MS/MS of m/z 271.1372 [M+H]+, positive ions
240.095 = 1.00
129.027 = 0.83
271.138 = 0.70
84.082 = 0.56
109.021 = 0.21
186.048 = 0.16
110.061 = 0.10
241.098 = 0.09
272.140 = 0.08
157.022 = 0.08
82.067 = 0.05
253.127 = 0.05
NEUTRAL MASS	270.1292
FORMULA	C12H16F2N4O
FRAGMENTS	240.095 C11H12F2N3O+, 186.048 C7H6F2N3O+, 129.027 C5H3F2N2+, 110.061 C6H8NO+, 84.082 C5H10N+
NEUTRAL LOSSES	CH5N (methylamine) to 240.095
SMILES	CNC1CCCN(C(=O)c2cc(C(F)F)ncn2)C1
INSTRUMENT	Bruker timsTOF Pro 2
COLLISION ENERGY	20/40/60 eV combined
CCS	162.2
